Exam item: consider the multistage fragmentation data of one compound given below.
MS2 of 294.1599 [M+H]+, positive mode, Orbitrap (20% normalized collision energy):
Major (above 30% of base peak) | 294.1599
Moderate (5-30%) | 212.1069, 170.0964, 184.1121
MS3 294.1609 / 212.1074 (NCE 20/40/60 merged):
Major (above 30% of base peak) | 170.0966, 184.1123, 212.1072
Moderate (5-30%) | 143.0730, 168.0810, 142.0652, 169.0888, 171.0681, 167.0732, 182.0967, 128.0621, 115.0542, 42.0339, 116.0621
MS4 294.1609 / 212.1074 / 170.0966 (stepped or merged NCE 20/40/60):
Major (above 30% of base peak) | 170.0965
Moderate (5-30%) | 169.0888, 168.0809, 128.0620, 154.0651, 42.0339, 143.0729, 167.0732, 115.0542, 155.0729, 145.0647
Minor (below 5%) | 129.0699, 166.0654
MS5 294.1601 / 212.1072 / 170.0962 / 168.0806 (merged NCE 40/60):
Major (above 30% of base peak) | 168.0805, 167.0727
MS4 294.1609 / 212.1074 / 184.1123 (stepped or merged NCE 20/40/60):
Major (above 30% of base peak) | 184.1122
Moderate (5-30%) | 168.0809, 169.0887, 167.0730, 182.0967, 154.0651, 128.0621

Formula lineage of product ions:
C18H20N3O+, minus C4H6N2 gives C14H14NO+, minus C2H2O gives C12H12N+, minus H2 gives C12H10N+
C18H20N3O+, minus C4H6N2 gives C14H14NO+, minus CO gives C13H14N+
Neutral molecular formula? C18H19N3O
Compound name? ondansetron
In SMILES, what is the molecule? O=C1c2c(n(C)c3ccccc23)CCC1Cn1ccnc1C
